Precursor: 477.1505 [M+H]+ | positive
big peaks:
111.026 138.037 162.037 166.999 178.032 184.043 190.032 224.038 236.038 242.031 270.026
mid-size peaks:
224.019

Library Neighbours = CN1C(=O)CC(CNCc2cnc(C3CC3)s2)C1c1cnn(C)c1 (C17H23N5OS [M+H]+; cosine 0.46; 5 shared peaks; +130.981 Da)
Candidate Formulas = C18H29ClN6O3S2 (+0.2 ppm), C10H22ClF5N10O4 (-0.4 ppm), C23H28N2O5S2 (-1.6 ppm); 192 CHNOPSFCl formulas within 5 ppm
Formula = C23H28N2O5S2
Fragments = 270.026 C11H12NO3S2+; 190.032 C10H8NOS+; 178.032 C9H8NOS+; 166.999 C8H7S2+; 111.026 C6H7S+
Class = Amino acids, peptides, and analogues
Groups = carboxylic acid, ester, lactam, secondary amine, thioether, benzene ring, thiophene
Name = Temocapril
Smiles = C(=O)(O)CN1CC(c2cccs2)SCC(NC(CCc2ccccc2)C(=O)OCC)C1=O
Instrument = Orbitrap ID-X
Collision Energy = stepped or merged NCE 20/30/60
